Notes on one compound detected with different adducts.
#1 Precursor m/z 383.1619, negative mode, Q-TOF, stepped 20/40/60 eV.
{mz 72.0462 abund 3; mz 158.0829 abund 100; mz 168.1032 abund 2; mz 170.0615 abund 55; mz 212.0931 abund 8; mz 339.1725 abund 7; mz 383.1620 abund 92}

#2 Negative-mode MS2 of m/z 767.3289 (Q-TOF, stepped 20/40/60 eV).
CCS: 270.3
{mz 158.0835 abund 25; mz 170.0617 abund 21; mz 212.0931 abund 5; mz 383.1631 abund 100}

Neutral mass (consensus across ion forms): 384.1692 from 383.1619 as [M-H]-, 384.1681 from 767.3289 as [2M-H]-
Empirical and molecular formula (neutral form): C21H24N2O5
For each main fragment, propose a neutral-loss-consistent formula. from the [M-H]- precursor, 339.1725 C20H23N2O3-, 212.0931 C10H14NO4-, 170.0615 C11H8NO-, 158.0829 C7H12NO3-
Structure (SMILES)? O=C(O)CN(C(=O)CCNC(=O)c1ccc2ccccc2c1)C1CCOCC1
